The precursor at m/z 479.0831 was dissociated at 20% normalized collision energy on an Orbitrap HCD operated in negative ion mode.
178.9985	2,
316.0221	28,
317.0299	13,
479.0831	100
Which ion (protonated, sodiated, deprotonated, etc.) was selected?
[M-H]-
Top-ranked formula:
C21H20O13
What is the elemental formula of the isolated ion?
C21H19O13-
Give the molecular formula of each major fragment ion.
317.0299 C15H9O8-; 316.0221 C15H8O8-
What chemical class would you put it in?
Flavonoid glycosides
Natural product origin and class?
Shikimates and Phenylpropanoids / Flavonoids / Flavonols
Structure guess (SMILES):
O=c1c(OC2OC(CO)C(O)C(O)C2O)c(-c2cc(O)c(O)c(O)c2)oc2cc(O)cc(O)c12
So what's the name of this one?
myricetin-3-O-hexoside
Which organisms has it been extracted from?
Betula pubescens, Betula pendula, Vitis vinifera, Trifolium repens and 57 more
